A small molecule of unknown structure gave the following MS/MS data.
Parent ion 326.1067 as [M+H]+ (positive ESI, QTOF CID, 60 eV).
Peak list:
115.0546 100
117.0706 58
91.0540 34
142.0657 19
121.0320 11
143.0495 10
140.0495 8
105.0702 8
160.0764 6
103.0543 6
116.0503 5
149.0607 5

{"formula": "C15H19NO5S", "groups": "carboxylic acid; amide; benzene ring", "smiles": "CS(=O)(=O)CCCC(=O)N1CCc2c(cccc2C(=O)O)C1"}
